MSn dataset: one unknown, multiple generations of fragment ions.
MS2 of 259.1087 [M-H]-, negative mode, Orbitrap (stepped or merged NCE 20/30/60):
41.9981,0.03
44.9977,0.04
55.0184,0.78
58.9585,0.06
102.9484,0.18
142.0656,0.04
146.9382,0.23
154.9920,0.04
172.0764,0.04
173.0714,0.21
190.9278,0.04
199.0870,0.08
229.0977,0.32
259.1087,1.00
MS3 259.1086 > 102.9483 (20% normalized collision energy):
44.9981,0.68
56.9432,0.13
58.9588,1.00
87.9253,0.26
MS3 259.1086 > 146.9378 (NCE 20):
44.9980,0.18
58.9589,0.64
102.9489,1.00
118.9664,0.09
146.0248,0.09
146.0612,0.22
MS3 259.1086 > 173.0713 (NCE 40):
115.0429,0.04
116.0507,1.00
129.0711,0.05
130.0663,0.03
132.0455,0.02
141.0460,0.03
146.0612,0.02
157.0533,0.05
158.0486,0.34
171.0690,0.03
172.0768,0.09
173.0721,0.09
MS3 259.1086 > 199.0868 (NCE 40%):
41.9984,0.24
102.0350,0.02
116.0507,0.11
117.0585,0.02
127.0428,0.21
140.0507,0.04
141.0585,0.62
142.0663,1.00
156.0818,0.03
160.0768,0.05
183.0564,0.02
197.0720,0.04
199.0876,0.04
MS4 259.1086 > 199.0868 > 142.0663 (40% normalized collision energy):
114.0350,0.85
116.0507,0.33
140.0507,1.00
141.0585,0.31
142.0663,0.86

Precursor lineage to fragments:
C14H15N2O3- -(C4H6O2)-> C10H9N2O-
C14H15N2O3- -(C2H4O2)-> C12H11N2O- -(C2H3NO)-> C10H8N-
Neutral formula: C14H16N2O3
Tentative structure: CN1Cc2c(NC(=O)C3(C)COC3)cccc2C1=O
